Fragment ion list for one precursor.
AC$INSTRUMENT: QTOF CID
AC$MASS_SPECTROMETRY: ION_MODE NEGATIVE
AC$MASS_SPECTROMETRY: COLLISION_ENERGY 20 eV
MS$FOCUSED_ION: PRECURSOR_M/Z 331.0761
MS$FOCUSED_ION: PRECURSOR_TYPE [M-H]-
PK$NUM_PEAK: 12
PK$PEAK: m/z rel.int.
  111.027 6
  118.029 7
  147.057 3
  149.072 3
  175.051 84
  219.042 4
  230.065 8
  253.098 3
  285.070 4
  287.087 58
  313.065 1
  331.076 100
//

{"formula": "C16H16N2O4S", "smiles": "Cc1cc(C(=O)Nc2cccc(C(=O)NCC(=O)O)c2)sc1C"}
